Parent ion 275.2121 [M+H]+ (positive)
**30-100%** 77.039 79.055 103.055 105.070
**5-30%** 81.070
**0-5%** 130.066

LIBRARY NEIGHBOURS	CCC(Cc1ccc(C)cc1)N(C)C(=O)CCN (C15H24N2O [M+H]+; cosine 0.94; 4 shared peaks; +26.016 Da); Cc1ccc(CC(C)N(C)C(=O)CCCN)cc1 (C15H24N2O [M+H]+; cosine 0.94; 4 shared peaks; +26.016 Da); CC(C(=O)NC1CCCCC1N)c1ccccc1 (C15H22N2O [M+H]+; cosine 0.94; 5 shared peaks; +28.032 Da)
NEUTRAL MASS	274.2045
CANDIDATE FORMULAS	C17H26N2O (+1.1 ppm), C14H27FN2O2 (-3.0 ppm), C16H31ClO (-5.5 ppm), C10H23FN8 (+6.8 ppm); 5 CHNOPSFCl formulas within 10 ppm
FORMULA	C17H26N2O
PRECURSOR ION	C17H27N2O+
GROUPS	amide, tertiary amine, benzene ring
SMILES	CN(C)C1CCCC(C(=O)NCCc2ccccc2)C1
INSTRUMENT	Bruker timsTOF Pro 2
COLLISION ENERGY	60 eV
CCS	165.2
